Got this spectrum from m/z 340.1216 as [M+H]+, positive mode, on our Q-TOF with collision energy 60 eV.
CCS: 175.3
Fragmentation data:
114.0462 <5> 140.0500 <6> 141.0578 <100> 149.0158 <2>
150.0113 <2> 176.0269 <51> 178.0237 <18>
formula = C19H18ClN3O
smiles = NC(=O)c1cccc(CCNCc2ccc(Cl)c3cccnc23)c1
